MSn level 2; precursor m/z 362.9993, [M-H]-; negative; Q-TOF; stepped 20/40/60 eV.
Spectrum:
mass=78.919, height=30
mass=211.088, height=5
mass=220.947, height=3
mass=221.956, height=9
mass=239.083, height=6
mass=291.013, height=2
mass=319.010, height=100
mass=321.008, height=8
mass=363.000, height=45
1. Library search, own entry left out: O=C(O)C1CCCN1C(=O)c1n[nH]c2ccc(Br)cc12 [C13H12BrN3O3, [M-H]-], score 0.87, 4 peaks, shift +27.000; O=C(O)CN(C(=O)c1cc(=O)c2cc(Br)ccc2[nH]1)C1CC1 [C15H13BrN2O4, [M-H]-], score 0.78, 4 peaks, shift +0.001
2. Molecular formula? C15H13BrN2O4
3. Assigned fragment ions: 319.010 C14H12BrN2O2-; 221.956 C9H5BrNO-; 78.919 Br-
4. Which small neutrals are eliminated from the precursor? CO2 (carbon dioxide) to 319.010
5. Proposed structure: O=C(O)C1CCCN1C(=O)c1cc(=O)c2cc(Br)ccc2[nH]1
